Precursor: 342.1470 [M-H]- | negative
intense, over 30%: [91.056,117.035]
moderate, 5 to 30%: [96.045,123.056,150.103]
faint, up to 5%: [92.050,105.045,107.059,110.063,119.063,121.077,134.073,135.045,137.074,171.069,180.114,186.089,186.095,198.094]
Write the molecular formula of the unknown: C18H21N3O4
Annotated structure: Cn1cc(C2(C)CN(C(=O)Cc3ccc(C(=O)O)cc3)CCO2)cn1
Instrument: Bruker timsTOF Pro 2
Which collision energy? 40 eV
Collision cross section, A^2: 182.5
